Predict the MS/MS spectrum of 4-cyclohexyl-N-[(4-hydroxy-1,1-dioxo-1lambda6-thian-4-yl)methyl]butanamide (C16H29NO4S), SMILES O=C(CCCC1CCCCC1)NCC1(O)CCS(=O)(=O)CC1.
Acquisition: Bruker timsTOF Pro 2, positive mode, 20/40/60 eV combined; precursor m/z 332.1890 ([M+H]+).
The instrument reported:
above 30% of base peak: [135.1173 [C10H15+]; 162.0588 [C6H12NO2S+]; 314.1790 [C16H28NO3S+]; 93.0699 [C7H9+]; 332.1893 [C16H30NO4S+]]
5-30%: [79.0543 [C6H7+]; 107.0858 [C8H11+]; 81.0699 [C6H9+]]
Collision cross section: 186.6
